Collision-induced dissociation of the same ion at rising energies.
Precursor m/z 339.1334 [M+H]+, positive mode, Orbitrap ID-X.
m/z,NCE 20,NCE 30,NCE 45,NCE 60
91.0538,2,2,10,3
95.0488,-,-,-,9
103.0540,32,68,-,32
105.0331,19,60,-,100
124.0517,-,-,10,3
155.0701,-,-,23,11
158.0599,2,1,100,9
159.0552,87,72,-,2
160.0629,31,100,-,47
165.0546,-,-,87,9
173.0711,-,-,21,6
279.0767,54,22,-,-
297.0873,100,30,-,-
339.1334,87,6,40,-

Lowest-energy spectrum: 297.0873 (C16H13N2O4+) on top. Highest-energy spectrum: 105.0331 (C7H5O+) on top.
1. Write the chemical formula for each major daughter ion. 297.0873 C16H13N2O4+, 279.0767 C16H11N2O3+, 165.0546 C9H9O3+, 160.0629 C9H8N2O+, 159.0552 C9H7N2O+, 124.0517 C7H8O2+, 105.0331 C7H5O+, 103.0540 C8H7+
2. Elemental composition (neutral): C19H18N2O4
3. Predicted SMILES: CCCOC(=O)c1ccc(OCc2nnc(-c3ccccc3)o2)cc1
